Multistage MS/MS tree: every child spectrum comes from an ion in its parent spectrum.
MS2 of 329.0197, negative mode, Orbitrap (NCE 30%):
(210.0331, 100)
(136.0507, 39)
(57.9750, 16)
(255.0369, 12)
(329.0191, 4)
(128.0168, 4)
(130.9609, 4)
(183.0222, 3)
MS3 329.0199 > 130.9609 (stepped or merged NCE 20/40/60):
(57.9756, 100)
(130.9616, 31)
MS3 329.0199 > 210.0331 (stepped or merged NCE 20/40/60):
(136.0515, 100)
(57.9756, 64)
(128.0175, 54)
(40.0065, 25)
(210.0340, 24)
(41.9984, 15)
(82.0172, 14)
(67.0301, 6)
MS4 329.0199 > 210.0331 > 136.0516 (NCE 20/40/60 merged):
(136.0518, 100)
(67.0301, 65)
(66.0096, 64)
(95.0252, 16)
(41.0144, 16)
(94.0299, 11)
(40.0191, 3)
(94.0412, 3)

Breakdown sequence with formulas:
C11H13N4O2S3- -(C9H12NO2S)-> C2HN3S2-
Adduct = [M-H]-
Formula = C11H14N4O2S3
Smiles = CCSc1nnc(NC(=O)CSc2nc(C)c(C)o2)s1
